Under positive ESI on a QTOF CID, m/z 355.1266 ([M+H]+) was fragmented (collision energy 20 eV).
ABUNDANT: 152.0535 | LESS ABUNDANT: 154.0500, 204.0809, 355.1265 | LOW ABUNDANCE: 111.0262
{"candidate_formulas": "C15H22N4O2S2 (+2.6 ppm), C10H22F4N4OS2 (+6.2 ppm), C12H15F5N6O (-9.7 ppm); 91 CHNOPSFCl formulas within 10 ppm", "formula": "C15H22N4O2S2", "precursor_ion": "C15H23N4O2S2+", "fragments": "152.0535 C8H10NS+", "smiles": "Cc1nc2c(s1)C(N(C)S(=O)(=O)c1c[nH]c(C(C)C)n1)CCC2"}
